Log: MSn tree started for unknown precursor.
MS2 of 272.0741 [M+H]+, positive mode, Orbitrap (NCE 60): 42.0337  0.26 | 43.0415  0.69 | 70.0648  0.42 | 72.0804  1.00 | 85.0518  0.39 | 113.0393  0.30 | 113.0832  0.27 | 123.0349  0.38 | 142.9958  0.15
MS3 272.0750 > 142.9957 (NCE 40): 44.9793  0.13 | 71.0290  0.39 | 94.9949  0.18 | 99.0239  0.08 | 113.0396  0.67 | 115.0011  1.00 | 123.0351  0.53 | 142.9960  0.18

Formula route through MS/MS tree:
C12H15FNO3S+ -(C6H11NO2)-> C6H4FOS+
Q: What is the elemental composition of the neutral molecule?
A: C12H14FNO3S
Q: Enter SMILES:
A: O=C(CS(=O)(=O)c1ccc(F)cc1)N1CCCC1
